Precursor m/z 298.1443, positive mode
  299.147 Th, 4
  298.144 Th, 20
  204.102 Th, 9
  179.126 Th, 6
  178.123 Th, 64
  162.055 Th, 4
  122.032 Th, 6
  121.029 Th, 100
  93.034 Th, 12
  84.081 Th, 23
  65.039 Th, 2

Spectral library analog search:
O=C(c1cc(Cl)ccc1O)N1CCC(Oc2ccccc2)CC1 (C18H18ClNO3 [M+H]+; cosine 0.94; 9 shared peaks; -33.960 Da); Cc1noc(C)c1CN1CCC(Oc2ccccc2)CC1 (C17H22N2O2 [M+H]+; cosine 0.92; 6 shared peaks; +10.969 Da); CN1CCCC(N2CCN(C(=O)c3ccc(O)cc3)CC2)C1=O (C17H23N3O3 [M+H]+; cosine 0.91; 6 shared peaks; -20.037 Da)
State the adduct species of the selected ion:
[M+H]+
State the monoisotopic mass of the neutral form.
297.1365
Formula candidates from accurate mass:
C18H19NO3 (+1.8 ppm), C8H20FN7O2S (-4.4 ppm), C9H24N5O2PS (-6.1 ppm); 26 CHNOPSFCl formulas within 10 ppm
What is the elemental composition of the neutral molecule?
C18H19NO3
Are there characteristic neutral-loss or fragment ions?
84.081 = tetrahydropyridinium (piperidine type)
SMILES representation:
O=C(c1ccccc1O)N1CCC(Oc2ccccc2)CC1
MS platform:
Bruker timsTOF Pro 2
Collision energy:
stepped 20/40/60 eV
CCS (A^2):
173.3
